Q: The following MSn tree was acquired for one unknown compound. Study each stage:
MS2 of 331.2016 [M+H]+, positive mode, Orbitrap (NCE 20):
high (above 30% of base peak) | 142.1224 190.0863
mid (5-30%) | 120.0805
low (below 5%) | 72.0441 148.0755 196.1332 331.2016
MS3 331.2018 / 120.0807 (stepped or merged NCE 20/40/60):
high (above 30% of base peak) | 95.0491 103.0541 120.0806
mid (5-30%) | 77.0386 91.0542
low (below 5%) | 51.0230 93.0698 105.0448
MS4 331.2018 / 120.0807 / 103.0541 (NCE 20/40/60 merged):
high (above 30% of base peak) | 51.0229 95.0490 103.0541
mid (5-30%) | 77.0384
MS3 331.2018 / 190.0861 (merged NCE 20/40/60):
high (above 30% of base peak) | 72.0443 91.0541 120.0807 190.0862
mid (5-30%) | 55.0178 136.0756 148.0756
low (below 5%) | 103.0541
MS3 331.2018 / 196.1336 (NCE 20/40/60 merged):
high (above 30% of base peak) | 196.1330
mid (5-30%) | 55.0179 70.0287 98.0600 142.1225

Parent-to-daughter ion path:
C19H27N2O3+, minus C11H17NO3 gives C8H10N+, minus H3N gives C8H7+
C19H27N2O3+, minus C8H15NO gives C11H12NO2+
C19H27N2O3+, minus C8H9NO gives C11H18NO2+
1. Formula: C19H26N2O3
2. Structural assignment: O=C(Cc1ccccc1)NCCC(=O)N1CCOC2CCCCC21
